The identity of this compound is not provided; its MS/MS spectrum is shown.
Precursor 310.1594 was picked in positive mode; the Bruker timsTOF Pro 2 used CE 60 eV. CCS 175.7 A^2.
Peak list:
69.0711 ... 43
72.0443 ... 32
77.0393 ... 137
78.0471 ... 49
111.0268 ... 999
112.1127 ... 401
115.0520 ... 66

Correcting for [M+H]+, the parent compound comes out at 310.1594 - 1.0073 = 309.1521 Da.
10 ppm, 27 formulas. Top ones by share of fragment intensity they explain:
C12H24FN3O3S -0.4 ppm, 100%
C13H17F2N7 +2.5 ppm, 96%
C15H23N3O2S +3.3 ppm, 100%
C12H21F2N3O4 +6.8 ppm, 100%
C12H19N7O3 -9.1 ppm, 100%
Equally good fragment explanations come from C15H23N3O2S and C12H19N7O3. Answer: C15H23N3O2S, with +3.3 ppm error and RDBE 6.
Working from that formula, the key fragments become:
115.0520 C4H7N2O2+, loss of C11H17NS
112.1127 C7H14N+, loss of C8H10N2O2S
111.0268 C6H7S+, loss of C9H17N3O2
78.0471 C6H6+, loss of C9H18N3O2S
77.0393 C6H5+, loss of C9H19N3O2S
72.0443 C3H6NO+, loss of C12H18N2OS
69.0711 C5H9+, loss of C10H15N3O2S
For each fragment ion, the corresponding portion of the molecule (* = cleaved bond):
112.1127 *CN(C)C1CCCC1
111.0268 *CCc1cccs1
69.0711 *C1CCCC1
Verdict: 1-{2-[cyclopentyl(methyl)amino]acetyl}-3-[2-(thiophen-2-yl)ethyl]urea, formula C15H23N3O2S, SMILES CN(CC(=O)NC(=O)NCCc1cccs1)C1CCCC1.
